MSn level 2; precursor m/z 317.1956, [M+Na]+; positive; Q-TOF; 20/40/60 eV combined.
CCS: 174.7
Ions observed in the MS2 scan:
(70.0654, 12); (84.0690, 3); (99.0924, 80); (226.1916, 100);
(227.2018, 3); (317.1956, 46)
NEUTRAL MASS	294.2056
FRAGMENTS	226.1916 C12H24N3O+, 99.0924 C5H11N2+, 84.0690 C4H8N2+, 70.0654 C4H8N+
FORMULA	C15H26N4O2
GROUPS	tertiary amine, urea, piperazine
SMILES	CC(NC(=O)N1CCN(Cc2ccon2)CC1)C(C)(C)C
